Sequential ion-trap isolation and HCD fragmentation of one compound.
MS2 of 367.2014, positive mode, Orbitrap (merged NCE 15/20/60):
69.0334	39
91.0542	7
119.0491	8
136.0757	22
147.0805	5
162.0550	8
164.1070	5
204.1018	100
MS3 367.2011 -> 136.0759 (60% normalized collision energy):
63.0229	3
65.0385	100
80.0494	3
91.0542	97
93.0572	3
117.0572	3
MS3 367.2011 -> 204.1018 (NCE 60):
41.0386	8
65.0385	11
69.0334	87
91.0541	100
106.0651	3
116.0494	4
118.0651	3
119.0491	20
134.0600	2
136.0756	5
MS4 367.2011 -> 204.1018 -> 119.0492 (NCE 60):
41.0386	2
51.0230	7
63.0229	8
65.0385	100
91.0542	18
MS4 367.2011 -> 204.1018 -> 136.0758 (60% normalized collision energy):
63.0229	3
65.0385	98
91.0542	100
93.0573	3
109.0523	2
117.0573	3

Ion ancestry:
C22H27N2O3+ -(C14H17NO2)-> C8H10NO+
C22H27N2O3+ -(C10H13NO)-> C12H14NO2+ -(C4H7NO)-> C8H7O+
C22H27N2O3+ -(C10H13NO)-> C12H14NO2+ -(C4H4O)-> C8H10NO+
Which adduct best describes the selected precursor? [M+H]+
State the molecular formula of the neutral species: C22H26N2O3
Top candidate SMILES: CCC1Oc2cc(C(C)NCCc3ccc4c(c3)CCO4)ccc2NC1=O
